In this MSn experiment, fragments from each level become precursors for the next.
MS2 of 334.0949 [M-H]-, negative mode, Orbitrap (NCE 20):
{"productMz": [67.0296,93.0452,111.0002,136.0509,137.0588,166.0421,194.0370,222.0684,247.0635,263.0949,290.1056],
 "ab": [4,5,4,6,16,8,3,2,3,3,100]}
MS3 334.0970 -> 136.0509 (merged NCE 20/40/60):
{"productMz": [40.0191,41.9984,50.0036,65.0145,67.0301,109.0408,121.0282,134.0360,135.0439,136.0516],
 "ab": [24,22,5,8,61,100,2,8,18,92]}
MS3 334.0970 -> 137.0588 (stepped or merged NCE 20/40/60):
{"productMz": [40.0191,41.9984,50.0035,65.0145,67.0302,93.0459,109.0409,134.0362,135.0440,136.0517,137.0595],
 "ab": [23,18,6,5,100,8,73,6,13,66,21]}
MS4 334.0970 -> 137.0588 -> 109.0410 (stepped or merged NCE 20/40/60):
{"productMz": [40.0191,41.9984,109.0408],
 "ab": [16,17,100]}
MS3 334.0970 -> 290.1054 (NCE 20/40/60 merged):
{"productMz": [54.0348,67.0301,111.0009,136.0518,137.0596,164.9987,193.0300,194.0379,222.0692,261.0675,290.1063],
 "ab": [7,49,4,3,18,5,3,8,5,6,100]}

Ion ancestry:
C16H17ClN3O3- -(C10H11ClO2)-> C6H6N3O-
C16H17ClN3O3- -(C10H10ClO2)-> C6H7N3O- -(CH2N)-> C5H5N2O-
C16H17ClN3O3- -(CO2)-> C15H17ClN3O-
Formula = C16H18ClN3O3
Smiles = CCC(NC(=O)C(C)n1cccn1)(C(=O)O)c1ccc(Cl)cc1
Name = 2-(4-chlorophenyl)-2-[2-(1H-pyrazol-1-yl)propanamido]butanoic acid
